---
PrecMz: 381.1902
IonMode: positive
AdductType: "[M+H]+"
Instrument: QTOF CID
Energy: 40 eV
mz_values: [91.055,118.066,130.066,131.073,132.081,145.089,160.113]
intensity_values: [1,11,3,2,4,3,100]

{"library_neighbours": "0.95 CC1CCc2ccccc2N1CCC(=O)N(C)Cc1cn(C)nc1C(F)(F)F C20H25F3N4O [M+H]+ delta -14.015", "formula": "C19H23F3N4O", "precursor_ion": "C19H24F3N4O+", "smiles": "CC1CCc2ccccc2N1CCC(=O)NCc1cn(C)nc1C(F)(F)F"}
